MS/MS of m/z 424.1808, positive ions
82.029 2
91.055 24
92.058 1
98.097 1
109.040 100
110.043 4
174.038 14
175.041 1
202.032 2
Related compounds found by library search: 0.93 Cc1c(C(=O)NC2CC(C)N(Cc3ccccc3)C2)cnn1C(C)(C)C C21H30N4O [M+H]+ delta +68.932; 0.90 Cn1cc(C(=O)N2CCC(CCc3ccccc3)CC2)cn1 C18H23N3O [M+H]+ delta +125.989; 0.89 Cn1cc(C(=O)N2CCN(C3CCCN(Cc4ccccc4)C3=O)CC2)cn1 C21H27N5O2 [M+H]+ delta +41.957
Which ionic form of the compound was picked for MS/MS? [M+H]+
Molecular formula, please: C22H25N5O2S
Substructure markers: 91.055 = benzyl/tropylium
Structural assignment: Cn1cc(C(=O)NCC2CCN(C(=O)c3cnc(Cc4ccccc4)s3)CC2)cn1
Best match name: N-{[1-(2-benzyl-1,3-thiazole-5-carbonyl)piperidin-4-yl]methyl}-1-methyl-1H-pyrazole-4-carboxamide
Which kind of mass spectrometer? Bruker timsTOF Pro 2
Collision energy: 60 eV
Collision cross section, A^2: 206.1
